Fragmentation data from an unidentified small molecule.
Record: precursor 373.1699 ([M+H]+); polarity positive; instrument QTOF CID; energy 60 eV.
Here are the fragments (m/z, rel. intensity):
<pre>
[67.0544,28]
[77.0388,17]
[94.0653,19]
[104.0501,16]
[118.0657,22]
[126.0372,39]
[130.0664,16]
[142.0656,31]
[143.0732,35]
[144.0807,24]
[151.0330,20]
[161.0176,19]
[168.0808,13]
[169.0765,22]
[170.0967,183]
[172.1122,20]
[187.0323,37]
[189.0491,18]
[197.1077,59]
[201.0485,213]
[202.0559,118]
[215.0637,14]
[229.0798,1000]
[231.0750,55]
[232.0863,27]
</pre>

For [M+H]+ the neutral molecule weighs 373.1699 - 1.0073 = 372.1626.
Against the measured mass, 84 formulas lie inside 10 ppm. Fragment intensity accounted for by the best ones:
C10H26FN8O2PS +1.4 ppm, 92%
C19H24N4O2S +1.7 ppm, 96%
C17H26FN2O4P +3.2 ppm, 93%
C16H22F2N4O4 +4.6 ppm, 91%
C19H24N4O2S was retained as the molecular formula: +1.7 ppm, RDBE 10, best fragment agreement.
Major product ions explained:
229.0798 C13H13N2S+, loss of C6H12N2O2
202.0559 C11H10N2S+, loss of C8H15N2O2
201.0485 C11H9N2S+, loss of C8H16N2O2
197.1077 C13H13N2+, loss of C6H12N2O2S
187.0323 C10H7N2S+, loss of C9H18N2O2
The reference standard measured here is {3-methyl-2-[(1-phenyl-4,5,6,7-tetrahydro-1H-1,3-benzodiazol-2-yl)sulfanyl]butanoyl}urea, C19H24N4O2S, CC(C)C(Sc1nc2c(n1-c1ccccc1)CCCC2)C(=O)NC(N)=O.
